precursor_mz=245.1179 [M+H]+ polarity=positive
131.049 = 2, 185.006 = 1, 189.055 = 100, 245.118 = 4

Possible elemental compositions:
C8H16N6OS (0.0 ppm), C7H18ClFN4O2 (+1.6 ppm), C15H16O3 (+2.8 ppm), C13H18F2S (+3.7 ppm); 7 CHNOPSFCl formulas within 5 ppm
Formula:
C15H16O3
Assigned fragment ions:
189.055 C11H9O3+
Class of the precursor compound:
Phenylpropanoids and polyketides / Coumarins and derivatives
Compound:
Osthole
Top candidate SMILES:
COc1ccc2ccc(=O)oc2c1CC=C(C)C
Which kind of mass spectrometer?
Orbitrap ID-X
Which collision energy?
NCE 20%
